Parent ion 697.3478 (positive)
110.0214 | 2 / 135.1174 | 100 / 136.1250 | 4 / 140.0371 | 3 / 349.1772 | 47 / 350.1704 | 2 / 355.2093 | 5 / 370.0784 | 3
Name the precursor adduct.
[2M+H]+
Proposed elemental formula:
C18H24N2O5
Proposed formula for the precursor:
C36H49N4O10+
Give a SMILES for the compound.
COC(=O)c1ncoc1COCC(=O)NC12CC3CC(CC(C3)C1)C2
Instrument:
Bruker timsTOF Pro 2
CE:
40 eV
CCS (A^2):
262.4
